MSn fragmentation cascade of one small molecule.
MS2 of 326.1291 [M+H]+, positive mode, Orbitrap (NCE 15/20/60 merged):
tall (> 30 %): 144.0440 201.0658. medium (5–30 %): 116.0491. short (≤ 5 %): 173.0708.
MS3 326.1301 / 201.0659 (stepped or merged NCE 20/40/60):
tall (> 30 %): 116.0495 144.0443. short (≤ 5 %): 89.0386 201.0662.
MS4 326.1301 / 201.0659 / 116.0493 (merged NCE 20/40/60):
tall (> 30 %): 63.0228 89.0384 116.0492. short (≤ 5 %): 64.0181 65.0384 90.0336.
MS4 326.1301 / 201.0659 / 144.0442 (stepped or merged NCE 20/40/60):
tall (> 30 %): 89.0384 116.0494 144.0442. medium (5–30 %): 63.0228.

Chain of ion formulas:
C18H17FN3O2+, minus C7H8FN gives C11H9N2O2+, minus C3H3NO2 gives C8H6N+
C18H17FN3O2+, minus C7H8FN gives C11H9N2O2+, minus C2H3NO gives C9H6NO+
Identify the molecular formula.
C18H16FN3O2
SMILES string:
c1cccc2[nH]cc(C(=O)NCC(=O)Nc3ccc(C)c(F)c3)c12
